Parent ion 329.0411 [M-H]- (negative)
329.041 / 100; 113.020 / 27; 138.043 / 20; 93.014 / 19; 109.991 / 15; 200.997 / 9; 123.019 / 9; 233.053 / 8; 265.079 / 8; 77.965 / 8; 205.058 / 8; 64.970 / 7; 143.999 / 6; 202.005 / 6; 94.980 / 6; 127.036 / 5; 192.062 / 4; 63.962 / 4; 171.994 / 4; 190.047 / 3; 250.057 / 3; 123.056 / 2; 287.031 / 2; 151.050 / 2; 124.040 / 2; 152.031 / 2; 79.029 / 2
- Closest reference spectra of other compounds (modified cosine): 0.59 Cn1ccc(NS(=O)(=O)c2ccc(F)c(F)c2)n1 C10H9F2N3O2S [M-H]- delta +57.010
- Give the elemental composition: C13H12F2N2O4S
- Which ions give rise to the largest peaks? 138.043 C6H6N2O2-; 113.020 C6H3F2-; 93.014 C6H2F-
- The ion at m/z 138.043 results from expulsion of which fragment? C7H5F2O2S
- Assigned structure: COC(=O)C1=CN(Cc2cc(F)cc(F)c2)S(=O)(=O)N=C1C
- Instrument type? Orbitrap ID-X
- Collision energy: NCE 20/30/60 merged
